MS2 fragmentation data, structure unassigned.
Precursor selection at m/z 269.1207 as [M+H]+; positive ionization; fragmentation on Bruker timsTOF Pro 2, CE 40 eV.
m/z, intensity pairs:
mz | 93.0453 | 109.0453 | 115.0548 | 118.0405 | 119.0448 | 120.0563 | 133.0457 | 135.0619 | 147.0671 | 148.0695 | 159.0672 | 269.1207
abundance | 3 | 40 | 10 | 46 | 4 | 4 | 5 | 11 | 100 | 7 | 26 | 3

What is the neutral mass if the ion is [M+H]+? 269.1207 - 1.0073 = 268.1134 Da.
10 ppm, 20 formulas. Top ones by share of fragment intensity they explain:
C12H14F2N4O -0.5 ppm, 98%
C14H18ClFN2 -3.1 ppm, 30%
C15H13FN4 +3.7 ppm, 98%
C12H17FN4S -8.8 ppm, 98%
Tied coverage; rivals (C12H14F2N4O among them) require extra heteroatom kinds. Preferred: C15H13FN4, +3.7 ppm, RDBE 11.
Fragment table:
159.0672 C8H7N4+, loss of C7H7F
147.0671 C7H7N4+, loss of C8H7F
135.0619 C9H8F+, loss of C6H6N4
118.0405 C6H4N3+, loss of C9H10FN
109.0453 C7H6F+, loss of C8H8N4; fluorobenzyl
This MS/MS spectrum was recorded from N1(c2ncnc3[nH]ccc23)CC(c2ccccc2F)C1, which has the formula C15H13FN4.
